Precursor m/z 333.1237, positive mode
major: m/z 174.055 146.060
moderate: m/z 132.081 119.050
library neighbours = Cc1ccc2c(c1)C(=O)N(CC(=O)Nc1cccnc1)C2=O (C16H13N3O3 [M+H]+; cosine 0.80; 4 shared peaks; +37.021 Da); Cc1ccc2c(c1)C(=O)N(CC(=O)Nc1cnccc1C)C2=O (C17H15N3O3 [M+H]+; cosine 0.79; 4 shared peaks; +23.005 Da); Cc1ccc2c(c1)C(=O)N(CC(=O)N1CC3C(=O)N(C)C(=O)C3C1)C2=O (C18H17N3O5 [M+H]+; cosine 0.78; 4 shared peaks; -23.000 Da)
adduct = [M+H-NH3]+
neutral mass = 349.1426
candidate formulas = C14H24ClF4NO2 (-0.6 ppm), C20H19N3O3 (+0.9 ppm), C13H27F3NO2PS (-6.4 ppm), C15H25FNO5P (-7.1 ppm), C16H23N5S2 (+10.0 ppm); 65 CHNOPSFCl formulas within 10 ppm
formula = C20H19N3O3
fragments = 174.055 C10H8NO2+; 146.060 C9H8NO+; 132.081 C9H10N+; 119.050 C8H7O+
smiles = COc1ccc2cc(C(=O)N3CCc4ccccc4C3C(N)=O)[nH]c2c1
instrument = Bruker timsTOF Pro 2
collision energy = 40 eV
ccs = 178.7
